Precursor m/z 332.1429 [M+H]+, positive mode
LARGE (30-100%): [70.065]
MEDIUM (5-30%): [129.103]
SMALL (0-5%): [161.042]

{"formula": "C17H21N3O2S", "diagnostic_ions": "70.065 = pyrrolinium (proline/pyrrolidine immonium)", "rdbe": "9", "groups": "amide; urea; benzene ring; pyrrolidine; thiophene", "smiles": "CNC(=O)C1CCCN1C(=O)NCCc1csc2ccccc12", "instrument": "Bruker timsTOF Pro 2", "collision_energy": "40 eV", "ccs": "172.3"}
